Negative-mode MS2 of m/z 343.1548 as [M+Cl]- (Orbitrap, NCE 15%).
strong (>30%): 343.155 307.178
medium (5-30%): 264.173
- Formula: C15H24N4O3
- Which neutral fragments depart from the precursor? ClH (hydrogen chloride) to 307.178
- Structure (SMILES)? CC(C)(C)n1cc(CNC(=O)NCC2CCC2)c(=O)[nH]c1=O
